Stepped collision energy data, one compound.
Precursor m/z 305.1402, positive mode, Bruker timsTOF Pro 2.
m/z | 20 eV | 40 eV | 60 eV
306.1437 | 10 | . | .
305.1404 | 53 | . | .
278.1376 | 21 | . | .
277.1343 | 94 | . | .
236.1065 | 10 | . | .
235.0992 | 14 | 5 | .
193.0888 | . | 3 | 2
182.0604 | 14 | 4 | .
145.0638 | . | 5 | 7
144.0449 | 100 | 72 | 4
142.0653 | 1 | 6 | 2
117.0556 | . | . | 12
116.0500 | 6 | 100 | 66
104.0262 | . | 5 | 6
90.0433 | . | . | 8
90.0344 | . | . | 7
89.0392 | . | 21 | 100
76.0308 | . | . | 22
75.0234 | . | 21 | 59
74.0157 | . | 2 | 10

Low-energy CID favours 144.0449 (C9H6NO+), whereas high-energy CID favours 89.0392 (C7H5+).
What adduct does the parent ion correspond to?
[M+H]+
What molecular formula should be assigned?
C18H16N4O
Elucidated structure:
Cc1cccc2c1CCN2C(=O)c1cccc(-n2ccnn2)c1
